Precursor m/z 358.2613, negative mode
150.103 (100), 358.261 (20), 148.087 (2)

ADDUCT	[M-H]-
CANDIDATE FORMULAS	C20H33N5O (+0.2 ppm), C17H34FN5O2 (-3.0 ppm), C15H33F4N5 (+3.8 ppm); 9 CHNOPSFCl formulas within 10 ppm
FORMULA	C20H33N5O
SMILES	O=C(NCC1CCCN1C1CCCCC1)N1CCCCC1c1cc[nH]n1
INSTRUMENT	Bruker timsTOF Pro 2
COLLISION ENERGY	20/40/60 eV combined
CCS	192.1
